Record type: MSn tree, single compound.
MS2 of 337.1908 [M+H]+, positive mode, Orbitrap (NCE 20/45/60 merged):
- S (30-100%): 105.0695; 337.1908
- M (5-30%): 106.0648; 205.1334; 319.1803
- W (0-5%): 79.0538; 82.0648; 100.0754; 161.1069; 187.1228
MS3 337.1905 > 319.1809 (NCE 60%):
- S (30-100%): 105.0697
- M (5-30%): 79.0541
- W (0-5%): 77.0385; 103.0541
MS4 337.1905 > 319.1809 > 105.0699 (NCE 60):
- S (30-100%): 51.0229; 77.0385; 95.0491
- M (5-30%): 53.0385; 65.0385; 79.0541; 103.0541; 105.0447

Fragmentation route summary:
C21H25N2O2+ -(H2O)-> C21H23N2O+ -(C13H14N2O)-> C8H9+
{"formula": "C21H24N2O2", "name": "N-[4-methyl-3-(2-oxopiperidin-1-yl)phenyl]-2-(3-methylphenyl)acetamide", "smiles": "Cc1cccc(CC(=O)Nc2ccc(C)c(N3CCCCC3=O)c2)c1"}
